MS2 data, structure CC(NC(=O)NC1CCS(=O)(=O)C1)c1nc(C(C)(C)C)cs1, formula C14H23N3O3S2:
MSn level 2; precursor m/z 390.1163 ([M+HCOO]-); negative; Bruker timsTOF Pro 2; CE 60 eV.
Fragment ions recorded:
strong (>30%): 63.9628 [O2S-] 78.9862 [CH3O2S-] 140.0537 [C7H10NS-]
medium (5-30%): 96.0447 [C5H6NO-] 125.0313 [C6H7NS-]
weak (<5%): 124.0219 [C6H6NS-] 125.0291
